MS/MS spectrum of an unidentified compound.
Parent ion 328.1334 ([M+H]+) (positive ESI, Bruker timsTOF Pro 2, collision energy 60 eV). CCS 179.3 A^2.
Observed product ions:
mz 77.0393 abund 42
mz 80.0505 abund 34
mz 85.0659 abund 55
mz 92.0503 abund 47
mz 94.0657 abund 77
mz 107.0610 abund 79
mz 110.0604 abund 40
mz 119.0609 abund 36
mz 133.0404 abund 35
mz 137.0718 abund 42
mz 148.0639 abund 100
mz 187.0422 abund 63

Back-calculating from [M+H]+, 328.1334 - 1.0073 yields a neutral mass of 327.1261 Da.
50 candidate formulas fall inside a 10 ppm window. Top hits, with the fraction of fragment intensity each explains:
C12H15F2N7O2 +1.8 ppm, 90%
C14H21N3O4S +2.6 ppm, 100%
C15H14FN7O +5.3 ppm, 100%
C15H22NO5P +7.8 ppm, 90%
Fragment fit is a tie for C14H21N3O4S and C15H14FN7O. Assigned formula C14H21N3O4S (+2.6 ppm, RDBE 6).
Sub-formulas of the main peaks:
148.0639 C8H8N2O+, loss of C6H14NO3S
119.0609 C7H7N2+, loss of C7H15NO4S
110.0604 C6H8NO+, loss of C8H14N2O3S
94.0657 C6H8N+, loss of C8H14N2O4S
92.0503 C6H6N+, loss of C8H16N2O4S
85.0659 C5H9O+, loss of C9H13N3O3S
80.0505 C5H6N+, loss of C9H16N2O4S
77.0393 C6H5+, loss of C8H17N3O4S; phenyl
The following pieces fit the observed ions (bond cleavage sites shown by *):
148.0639 *C(=O)Nc1cc(*)ccc1NC
119.0609 *Nc1cc(*)ccc1NC
110.0604 *NC(=O)CC1(*)CCC1
85.0659 *C1(OC)CCC1
Assigned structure CNc1ccc(S(N)(=O)=O)cc1NC(=O)CC1(OC)CCC1; molecular formula C14H21N3O4S.
